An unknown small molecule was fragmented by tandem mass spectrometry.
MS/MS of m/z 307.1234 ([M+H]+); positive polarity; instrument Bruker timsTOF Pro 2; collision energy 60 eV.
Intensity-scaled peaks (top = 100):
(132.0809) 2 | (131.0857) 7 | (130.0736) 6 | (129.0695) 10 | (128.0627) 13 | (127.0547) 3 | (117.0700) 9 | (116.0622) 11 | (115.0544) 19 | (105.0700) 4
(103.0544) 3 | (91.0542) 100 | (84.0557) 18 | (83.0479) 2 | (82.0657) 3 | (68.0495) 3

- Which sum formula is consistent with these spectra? C14H18N4O2S
- Structure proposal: Cn1cnnc1S(=O)(=O)N1CCC(Cc2ccccc2)C1
